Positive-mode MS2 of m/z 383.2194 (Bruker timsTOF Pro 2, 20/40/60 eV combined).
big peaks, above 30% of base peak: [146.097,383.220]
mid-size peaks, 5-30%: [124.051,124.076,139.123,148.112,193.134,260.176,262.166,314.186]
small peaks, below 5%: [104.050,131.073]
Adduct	[M+H]+
Neutral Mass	382.2117
Formula	C20H26N6O2
Rdbe	11
Smiles	O=C(CCn1cncn1)N1CCN(C2CCCN(c3ccccc3)C2=O)CC1
